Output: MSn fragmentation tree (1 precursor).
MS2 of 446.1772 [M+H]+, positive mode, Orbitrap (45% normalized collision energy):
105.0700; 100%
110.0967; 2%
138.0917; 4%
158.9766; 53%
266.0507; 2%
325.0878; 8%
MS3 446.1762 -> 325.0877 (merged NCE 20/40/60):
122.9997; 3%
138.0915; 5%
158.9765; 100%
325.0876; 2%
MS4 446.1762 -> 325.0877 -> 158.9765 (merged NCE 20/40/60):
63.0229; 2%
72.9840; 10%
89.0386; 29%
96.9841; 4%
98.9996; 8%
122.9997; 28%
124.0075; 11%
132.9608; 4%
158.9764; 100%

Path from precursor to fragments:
C24H30Cl2N3O+ -(C8H11N)-> C16H19Cl2N2O+ -(C9H14N2O)-> C7H5Cl2+
Predicted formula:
C24H29Cl2N3O
Into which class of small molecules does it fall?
Organoheterocyclic compounds > Azaspirodecane derivatives
What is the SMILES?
Cc1ccc(CNC(=O)N2CCCC3(CCN(Cc4ccc(Cl)c(Cl)c4)C3)C2)cc1
